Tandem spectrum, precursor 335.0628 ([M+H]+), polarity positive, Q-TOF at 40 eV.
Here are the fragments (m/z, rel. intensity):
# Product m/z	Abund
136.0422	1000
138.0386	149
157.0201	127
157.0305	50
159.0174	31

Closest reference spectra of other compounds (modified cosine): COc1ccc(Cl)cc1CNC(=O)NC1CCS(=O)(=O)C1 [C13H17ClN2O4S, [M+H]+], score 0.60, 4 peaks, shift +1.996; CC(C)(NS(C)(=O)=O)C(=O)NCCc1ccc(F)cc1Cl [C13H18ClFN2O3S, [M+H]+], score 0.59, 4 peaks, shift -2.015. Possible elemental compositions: C13H16ClFN2O3S (+0.3 ppm), C9H15ClN8S2 (+1.7 ppm), C14H17ClFO4P (+5.5 ppm), C11H7FN8O4 (-5.7 ppm); 108 CHNOPSFCl formulas within 10 ppm. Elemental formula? C13H16ClFN2O3S. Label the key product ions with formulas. 136.0422 C4H10NO2S+. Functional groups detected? sulfone; urea; benzene ring; aryl fluoride; aryl chloride. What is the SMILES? c1(F)cccc(Cl)c1CCNC(=O)N1CCS(=O)(=O)CC1.
